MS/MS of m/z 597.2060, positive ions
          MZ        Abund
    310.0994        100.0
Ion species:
[2M+Na]+
What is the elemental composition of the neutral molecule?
C15H17N3OS
Which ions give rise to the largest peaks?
310.0994 C15H17N3NaOS+
Instrument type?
Bruker timsTOF Pro 2
CE:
20 eV
CCS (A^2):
245.8
